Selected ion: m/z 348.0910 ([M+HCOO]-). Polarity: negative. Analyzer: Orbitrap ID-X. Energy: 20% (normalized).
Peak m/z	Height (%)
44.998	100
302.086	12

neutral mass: 303.0929
formula: C16H17NO3S
precursor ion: C17H18NO5S-
fragments: 302.086 C16H16NO3S-
rdbe: 9
groups: amide; alcohol; benzene ring; thiophene
smiles: O=C(Cc1ccsc1)NCC(O)c1ccc2c(c1)CCO2
